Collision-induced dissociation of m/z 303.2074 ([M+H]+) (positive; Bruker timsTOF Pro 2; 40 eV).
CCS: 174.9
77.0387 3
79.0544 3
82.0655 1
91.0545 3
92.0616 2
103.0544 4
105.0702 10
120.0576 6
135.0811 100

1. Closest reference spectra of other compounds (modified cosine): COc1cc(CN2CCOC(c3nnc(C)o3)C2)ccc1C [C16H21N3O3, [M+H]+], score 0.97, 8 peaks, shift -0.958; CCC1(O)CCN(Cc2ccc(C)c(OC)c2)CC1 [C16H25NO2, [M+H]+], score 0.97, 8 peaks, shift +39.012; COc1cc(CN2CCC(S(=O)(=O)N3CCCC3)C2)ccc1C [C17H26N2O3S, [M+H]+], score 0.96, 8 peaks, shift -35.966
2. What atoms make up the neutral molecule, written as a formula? C18H26N2O2
3. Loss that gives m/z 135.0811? C9H16N2O
4. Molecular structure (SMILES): COc1cc(CN2CCC(NC(=O)C3CC3)CC2)ccc1C
5. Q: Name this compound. N-{1-[(3-methoxy-4-methylphenyl)methyl]piperidin-4-yl}cyclopropanecarboxamide
